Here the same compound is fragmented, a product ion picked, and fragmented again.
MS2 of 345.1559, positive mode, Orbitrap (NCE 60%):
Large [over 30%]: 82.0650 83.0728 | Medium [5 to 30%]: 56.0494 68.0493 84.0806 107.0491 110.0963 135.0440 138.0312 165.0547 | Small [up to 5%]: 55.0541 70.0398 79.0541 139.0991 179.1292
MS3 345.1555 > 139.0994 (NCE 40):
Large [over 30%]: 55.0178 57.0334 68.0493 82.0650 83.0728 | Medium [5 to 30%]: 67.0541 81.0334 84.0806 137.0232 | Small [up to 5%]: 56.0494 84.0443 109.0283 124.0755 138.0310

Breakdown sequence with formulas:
C17H21N4O4+ -(C9H8N3O3)-> C8H13NO+
ADDUCT	[M+H]+
FORMULA	C17H20N4O4
SMILES	CC(Oc1ccc2c(c1)OCO2)C(=O)N1CCC(n2nccn2)CC1
